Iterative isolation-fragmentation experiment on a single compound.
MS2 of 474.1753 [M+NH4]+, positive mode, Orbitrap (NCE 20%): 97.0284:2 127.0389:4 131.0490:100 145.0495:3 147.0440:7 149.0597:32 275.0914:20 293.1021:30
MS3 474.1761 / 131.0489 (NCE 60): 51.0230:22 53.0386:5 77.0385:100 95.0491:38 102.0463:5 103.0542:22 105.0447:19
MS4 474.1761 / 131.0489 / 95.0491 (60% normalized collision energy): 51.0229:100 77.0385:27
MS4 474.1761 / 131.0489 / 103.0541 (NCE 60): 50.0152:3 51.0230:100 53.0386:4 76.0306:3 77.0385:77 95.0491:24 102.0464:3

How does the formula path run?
C24H28NO9+, minus C15H21NO8 gives C9H7O+, minus C3 gives C6H7O+
C24H28NO9+, minus C15H21NO8 gives C9H7O+, minus CO gives C8H7+
FORMULA	C24H24O9
CLASS	Cinnamic acid esters
SMILES	O=C(C=Cc1ccc(O)cc1)OCC1OC(OC(=O)C=Cc2ccccc2)C(O)C(O)C1O
